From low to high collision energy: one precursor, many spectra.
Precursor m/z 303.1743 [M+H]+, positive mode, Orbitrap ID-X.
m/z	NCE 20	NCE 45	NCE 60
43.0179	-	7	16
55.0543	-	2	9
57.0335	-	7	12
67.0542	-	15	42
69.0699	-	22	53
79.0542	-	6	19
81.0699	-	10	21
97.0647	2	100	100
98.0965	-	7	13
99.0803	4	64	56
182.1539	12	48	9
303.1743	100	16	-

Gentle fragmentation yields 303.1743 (C14H27N2O3S+) as the main ion, while stronger fragmentation makes 97.0647 (C6H9O+) the main ion.
Question: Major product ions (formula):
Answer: 182.1539 C11H20NO+, 99.0803 C6H11O+, 98.0965 C6H12N+, 97.0647 C6H9O+, 81.0699 C6H9+, 79.0542 C6H7+, 69.0699 C5H9+, 67.0542 C5H7+
Question: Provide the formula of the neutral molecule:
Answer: C14H26N2O3S
Question: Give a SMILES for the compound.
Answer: O=S(=O)(NC1CCN(CC2CCOCC2)CC1)C1CC1
